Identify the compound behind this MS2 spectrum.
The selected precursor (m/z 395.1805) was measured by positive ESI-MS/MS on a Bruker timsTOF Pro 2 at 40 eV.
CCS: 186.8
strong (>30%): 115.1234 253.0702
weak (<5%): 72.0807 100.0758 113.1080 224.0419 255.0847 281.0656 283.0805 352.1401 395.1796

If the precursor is [M+H]+, then M = 395.1805 - 1.0073 = 394.1732 Da.
Of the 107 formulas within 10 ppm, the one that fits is C18H21F3N6O (+0.8 ppm, RDBE 10).
Fragment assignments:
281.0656 C12H8F3N4O+, loss of C6H14N2
255.0847 C11H10F3N4+, loss of C7H12N2O
253.0702 C11H8F3N4+, loss of C7H14N2O
224.0419 C10H5F3N3+, loss of C8H17N3O
115.1234 C6H15N2+, loss of C12H7F3N4O
Structural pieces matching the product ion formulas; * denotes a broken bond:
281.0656 *C(=O)CNc1cc(C(F)(F)F)nc(-c2cccnc2)n1
255.0847 *CNc1cc(C(F)(F)F)nc(-c2cccnc2)n1
253.0702 *CNc1cc(C(F)(F)F)nc(-c2cccnc2)n1
224.0419 *c1cc(C(F)(F)F)nc(-c2cccnc2)n1
Conclusion: 1-(4-ethylpiperazin-1-yl)-2-{[2-(pyridin-3-yl)-6-(trifluoromethyl)pyrimidin-4-yl]amino}ethan-1-one, C18H21F3N6O, CCN1CCN(C(=O)CNc2cc(C(F)(F)F)nc(-c3cccnc3)n2)CC1.
